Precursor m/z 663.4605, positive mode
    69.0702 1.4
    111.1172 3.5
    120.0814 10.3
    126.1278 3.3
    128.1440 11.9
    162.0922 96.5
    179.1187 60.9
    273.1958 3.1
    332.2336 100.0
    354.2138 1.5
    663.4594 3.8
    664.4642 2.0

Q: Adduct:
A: [2M+H]+
Q: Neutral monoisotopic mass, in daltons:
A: 331.2260
Q: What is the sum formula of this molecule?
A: C19H29N3O2
Q: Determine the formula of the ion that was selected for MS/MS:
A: C38H59N6O4+
Q: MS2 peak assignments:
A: 332.2336 C19H30N3O2+, 179.1187 C10H15N2O+, 162.0922 C10H12NO+
Q: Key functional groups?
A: amide, urea, benzene ring
Q: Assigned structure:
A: CC(=O)NCc1cccc(CNC(=O)NCC2CCC(C)CC2)c1
Q: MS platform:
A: Bruker timsTOF Pro 2
Q: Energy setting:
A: stepped 20/40/60 eV
Q: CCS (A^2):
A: 259.9
